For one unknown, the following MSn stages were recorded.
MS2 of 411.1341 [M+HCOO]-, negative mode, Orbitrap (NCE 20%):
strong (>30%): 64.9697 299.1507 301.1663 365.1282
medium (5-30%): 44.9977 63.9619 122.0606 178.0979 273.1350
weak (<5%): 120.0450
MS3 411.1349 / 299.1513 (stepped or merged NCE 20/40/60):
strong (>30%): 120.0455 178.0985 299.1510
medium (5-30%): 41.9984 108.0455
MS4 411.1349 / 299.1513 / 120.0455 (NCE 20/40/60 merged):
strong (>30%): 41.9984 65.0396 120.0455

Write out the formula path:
C17H23N4O6S-, minus CH4O4S gives C16H19N4O2-, minus C9H13N3O gives C7H6NO-
formula: C16H22N4O4S
smiles: CC(C)Nc1ccc(C(=O)N2CC3(C2)C(C(N)=O)CCS3(=O)=O)cn1
